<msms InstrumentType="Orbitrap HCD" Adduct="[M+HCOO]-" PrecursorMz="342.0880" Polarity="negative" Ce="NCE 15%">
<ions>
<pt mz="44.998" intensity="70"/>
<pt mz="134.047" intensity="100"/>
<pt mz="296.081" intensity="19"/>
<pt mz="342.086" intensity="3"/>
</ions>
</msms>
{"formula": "C11H15N5O3S", "np_class": "Carbohydrates; Nucleosides; Purine nucleos(t)ides", "groups": "alcohol; thioether; imidazole; pyrimidine", "name": "2-(6-aminopurin-9-yl)-5-(methylsulfanylmethyl)oxolane-3,4-diol", "smiles": "CSCC1OC(n2cnc3c(N)ncnc32)C(O)C1O", "reported_from": "Homo sapiens, Ephedra distachya, Arabidopsis thaliana"}
